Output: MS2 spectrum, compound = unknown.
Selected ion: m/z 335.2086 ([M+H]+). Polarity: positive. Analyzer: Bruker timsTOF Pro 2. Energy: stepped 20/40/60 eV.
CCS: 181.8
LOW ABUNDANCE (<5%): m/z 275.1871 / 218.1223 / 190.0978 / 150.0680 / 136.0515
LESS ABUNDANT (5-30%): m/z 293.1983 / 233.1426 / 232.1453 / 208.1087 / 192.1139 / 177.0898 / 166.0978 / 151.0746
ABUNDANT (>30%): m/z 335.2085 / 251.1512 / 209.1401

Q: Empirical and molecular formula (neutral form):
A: C17H26N4O3
Q: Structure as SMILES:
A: COc1ccc(NC(=O)CC(C)C)c(N2CCN(C(C)=O)CC2)n1
Q: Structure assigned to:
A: N-[2-(4-acetylpiperazin-1-yl)-6-methoxypyridin-3-yl]-3-methylbutanamide
